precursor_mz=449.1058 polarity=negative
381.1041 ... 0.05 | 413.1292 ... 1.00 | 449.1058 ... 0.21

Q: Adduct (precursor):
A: [M+Cl]-
Q: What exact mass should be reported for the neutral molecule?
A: 414.1380
Q: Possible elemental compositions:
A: C20H28ClO5P (+0.3 ppm), C10H26ClF3N8S2 (+0.4 ppm), C16H28Cl2F4O3 (+3.0 ppm), C19H27ClN2O4S (-3.9 ppm); 93 CHNOPSFCl formulas within 5 ppm
Q: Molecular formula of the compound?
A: C19H27ClN2O4S
Q: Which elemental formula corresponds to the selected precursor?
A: C19H27Cl2N2O4S-
Q: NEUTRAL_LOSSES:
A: ClH (hydrogen chloride) to 413.1292
Q: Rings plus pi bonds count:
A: 7
Q: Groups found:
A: ester; amide; methoxy; thioether; benzene ring; aryl chloride
Q: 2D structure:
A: COC(=O)C(CCSC)NC(=O)C(CC(C)C)NC(=O)c1ccc(Cl)cc1
Q: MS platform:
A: Orbitrap ID-X
Q: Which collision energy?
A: 15% (normalized)
